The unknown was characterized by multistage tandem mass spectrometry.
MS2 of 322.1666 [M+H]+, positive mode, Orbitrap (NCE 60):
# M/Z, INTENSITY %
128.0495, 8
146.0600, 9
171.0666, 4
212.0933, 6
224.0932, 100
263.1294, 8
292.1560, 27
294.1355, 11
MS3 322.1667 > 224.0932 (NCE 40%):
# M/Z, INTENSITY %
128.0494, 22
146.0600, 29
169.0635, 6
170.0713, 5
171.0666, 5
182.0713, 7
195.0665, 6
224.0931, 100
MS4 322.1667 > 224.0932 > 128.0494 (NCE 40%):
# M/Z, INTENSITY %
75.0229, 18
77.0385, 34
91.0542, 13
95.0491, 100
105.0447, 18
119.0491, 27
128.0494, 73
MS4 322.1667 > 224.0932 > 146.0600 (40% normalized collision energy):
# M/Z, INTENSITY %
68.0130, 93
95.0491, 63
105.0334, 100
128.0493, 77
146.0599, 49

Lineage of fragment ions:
C18H20N5O+ -(C6H10O)-> C12H10N5+
Deduce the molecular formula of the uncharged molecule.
C18H19N5O
Give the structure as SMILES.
c1ccc(-c2cc(N3CCC4(CCO4)CC3)n3ncnc3n2)cc1
